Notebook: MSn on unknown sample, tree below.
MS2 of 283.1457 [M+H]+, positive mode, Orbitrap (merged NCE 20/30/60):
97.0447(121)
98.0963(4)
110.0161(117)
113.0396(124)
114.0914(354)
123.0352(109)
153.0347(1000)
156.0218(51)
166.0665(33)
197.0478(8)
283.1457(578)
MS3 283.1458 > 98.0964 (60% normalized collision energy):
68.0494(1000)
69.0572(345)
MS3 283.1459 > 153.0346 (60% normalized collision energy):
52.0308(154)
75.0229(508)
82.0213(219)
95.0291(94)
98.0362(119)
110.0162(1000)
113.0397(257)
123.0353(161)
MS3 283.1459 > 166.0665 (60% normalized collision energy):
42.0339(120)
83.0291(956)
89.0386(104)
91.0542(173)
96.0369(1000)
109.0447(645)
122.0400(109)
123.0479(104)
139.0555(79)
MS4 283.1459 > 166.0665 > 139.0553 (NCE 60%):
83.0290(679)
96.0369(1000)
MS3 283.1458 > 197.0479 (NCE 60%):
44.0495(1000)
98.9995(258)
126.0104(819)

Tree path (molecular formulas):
C14H20FN2O3+ -(C8H8FNO3)-> C6H12N+
C14H20FN2O3+ -(C6H14N2O)-> C8H6FO2+
C14H20FN2O3+ -(C5H11NO2)-> C9H9FNO+ -(CHN)-> C8H8FO+
C14H20FN2O3+ -(C5H12N)-> C9H8FNO3+
formula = C14H19FN2O3
name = 5-fluoro-2-methoxy-N-[(4-methylmorpholin-2-yl)methyl]benzamide
smiles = COc1ccc(F)cc1C(=O)NCC1CN(C)CCO1
